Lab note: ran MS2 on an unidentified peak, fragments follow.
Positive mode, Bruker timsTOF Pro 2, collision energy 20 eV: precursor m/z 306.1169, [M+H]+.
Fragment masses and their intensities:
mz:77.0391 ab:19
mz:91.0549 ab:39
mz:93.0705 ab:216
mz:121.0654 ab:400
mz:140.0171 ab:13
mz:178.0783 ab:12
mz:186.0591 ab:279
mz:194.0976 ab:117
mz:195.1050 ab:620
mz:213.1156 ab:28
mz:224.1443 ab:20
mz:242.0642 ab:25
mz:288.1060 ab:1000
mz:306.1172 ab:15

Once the [M+H]+ adduct is accounted for, M = 306.1169 - 1.0073 = 305.1096 Da.
Of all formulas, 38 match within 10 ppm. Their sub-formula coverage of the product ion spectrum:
C13H20FNO4S -0.3 ppm, 100%
C14H13F2N5O +2.6 ppm, 99%
C12H18F2N3O2P -2.8 ppm, 99%
C16H19NO3S +3.5 ppm, 100%
Tie-break: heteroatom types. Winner C16H19NO3S (+3.5 ppm, RDBE 8); runner-up C13H20FNO4S needs more element kinds.
Identify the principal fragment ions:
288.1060 C16H18NO2S+, loss of water (H2O)
194.0976 C14H12N+, loss of C2H8O3S
186.0591 C8H12NO2S+, loss of C8H8O
121.0654 C8H9O+, loss of C8H11NO2S
93.0705 C7H9+, loss of C9H11NO3S
Hence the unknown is CCS(=O)(=O)c1ccccc1NCc1ccccc1CO, corresponding to C16H19NO3S.
